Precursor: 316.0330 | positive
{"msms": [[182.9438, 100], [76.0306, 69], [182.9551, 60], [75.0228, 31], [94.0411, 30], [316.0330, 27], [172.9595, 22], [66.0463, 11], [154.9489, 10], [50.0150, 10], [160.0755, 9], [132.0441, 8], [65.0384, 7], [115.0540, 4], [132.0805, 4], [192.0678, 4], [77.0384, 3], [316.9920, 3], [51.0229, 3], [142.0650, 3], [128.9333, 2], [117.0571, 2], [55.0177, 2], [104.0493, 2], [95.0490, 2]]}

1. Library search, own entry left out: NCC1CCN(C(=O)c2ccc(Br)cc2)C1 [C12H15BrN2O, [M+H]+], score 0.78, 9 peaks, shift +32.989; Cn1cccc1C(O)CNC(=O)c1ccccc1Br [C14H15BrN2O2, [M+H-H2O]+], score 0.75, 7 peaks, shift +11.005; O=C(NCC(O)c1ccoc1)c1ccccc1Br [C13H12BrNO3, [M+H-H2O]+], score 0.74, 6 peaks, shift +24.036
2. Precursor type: [M+H]+
3. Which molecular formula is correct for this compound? C16H14BrNO
4. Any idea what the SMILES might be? O=C(c1ccccc1Br)N1CCCc2ccccc21
5. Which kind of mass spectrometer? Orbitrap ID-X, MSn scans merged into one pseudo-MS2
6. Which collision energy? merged NCE 20/40/45/60
